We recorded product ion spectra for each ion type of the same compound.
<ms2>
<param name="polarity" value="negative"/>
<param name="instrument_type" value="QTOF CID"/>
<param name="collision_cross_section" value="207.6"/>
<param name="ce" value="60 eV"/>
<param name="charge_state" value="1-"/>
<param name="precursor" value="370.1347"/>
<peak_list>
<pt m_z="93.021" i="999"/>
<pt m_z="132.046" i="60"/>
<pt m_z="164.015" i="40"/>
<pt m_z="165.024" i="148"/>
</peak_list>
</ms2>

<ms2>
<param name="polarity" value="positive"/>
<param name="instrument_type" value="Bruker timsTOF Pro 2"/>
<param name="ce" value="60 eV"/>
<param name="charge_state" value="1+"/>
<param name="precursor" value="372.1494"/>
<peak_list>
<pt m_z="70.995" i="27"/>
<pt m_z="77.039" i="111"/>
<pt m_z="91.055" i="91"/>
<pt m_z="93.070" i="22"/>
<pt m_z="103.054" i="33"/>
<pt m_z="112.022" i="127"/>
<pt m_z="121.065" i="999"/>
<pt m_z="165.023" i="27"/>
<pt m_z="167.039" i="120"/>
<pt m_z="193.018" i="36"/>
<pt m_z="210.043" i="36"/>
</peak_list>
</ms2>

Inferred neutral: 371.1420 from 370.1347 as [M-H]-; 371.1421 from 372.1494 as [M+H]+
formula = C18H21N5O2S
fragments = from the [M-H]- precursor, 165.024 C6H5N4S-, 132.046 C8H6NO-
smiles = n1c[nH]c(-c2nc(C)c(C(=O)NCc3ccc(OCCC)cc3C)s2)n1
